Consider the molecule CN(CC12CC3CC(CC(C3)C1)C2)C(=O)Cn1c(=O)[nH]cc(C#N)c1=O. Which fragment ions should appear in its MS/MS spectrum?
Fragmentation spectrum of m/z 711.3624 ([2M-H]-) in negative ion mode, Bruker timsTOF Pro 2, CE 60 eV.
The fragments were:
strong (>30%): 355.178 [C19H23N4O3-]
medium (5-30%): 176.010 [C7H2N3O3-]
Ion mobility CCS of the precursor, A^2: 255.7
